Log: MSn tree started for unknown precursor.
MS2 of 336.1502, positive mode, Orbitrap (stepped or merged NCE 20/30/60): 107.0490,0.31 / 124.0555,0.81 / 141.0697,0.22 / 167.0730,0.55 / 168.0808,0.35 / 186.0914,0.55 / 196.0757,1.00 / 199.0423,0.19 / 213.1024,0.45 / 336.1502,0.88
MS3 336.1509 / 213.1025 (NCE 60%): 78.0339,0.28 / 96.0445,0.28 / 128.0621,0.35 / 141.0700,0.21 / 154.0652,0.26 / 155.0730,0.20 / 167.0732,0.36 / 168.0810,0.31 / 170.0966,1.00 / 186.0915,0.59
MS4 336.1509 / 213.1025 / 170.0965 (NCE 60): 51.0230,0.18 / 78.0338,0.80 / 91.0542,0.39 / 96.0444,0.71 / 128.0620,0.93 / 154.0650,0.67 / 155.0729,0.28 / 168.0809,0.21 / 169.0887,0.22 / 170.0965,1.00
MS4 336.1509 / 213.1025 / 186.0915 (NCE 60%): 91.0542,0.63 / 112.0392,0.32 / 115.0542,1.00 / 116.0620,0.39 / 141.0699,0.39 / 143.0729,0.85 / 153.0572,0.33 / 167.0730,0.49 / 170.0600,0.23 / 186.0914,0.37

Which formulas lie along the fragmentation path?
C20H19FN3O+, minus C7H6FN gives C13H13N2O+, minus CHNO gives C12H12N+
C20H19FN3O+, minus C7H6FN gives C13H13N2O+, minus CHN gives C12H12NO+
{"adduct": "[M+H]+", "formula": "C20H18FN3O", "smiles": "Cc1cccc(-c2cncc(C(=O)NC(C)c3ncccc3F)c2)c1"}
